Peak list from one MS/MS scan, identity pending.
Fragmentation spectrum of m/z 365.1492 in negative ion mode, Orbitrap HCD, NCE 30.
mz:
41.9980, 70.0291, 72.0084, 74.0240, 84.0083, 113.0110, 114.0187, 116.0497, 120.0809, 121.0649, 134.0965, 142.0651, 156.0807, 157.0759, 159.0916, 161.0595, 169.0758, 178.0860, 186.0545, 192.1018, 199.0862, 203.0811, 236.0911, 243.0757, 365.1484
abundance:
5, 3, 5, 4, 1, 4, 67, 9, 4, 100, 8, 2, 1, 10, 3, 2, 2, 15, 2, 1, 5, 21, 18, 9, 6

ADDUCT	[M-H]-
NEUTRAL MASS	366.1580
PRECURSOR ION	C21H21N2O4-
FRAGMENTS	203.0811 C11H11N2O2-, 121.0649 C8H9O-, 114.0187 C4H4NO3-
DIAGNOSTIC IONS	41.9980 = cyanate
FORMULA	C21H22N2O4
RDBE	12
GROUPS	carboxylic acid; amide; benzene ring; indole
NAME	2-[2-(2,5-dimethylphenoxy)acetamido]-3-(1H-indol-3-yl)propanoicacid
SMILES	Cc1ccc(C)c(OCC(=O)NC(Cc2c[nH]c3ccccc23)C(=O)O)c1
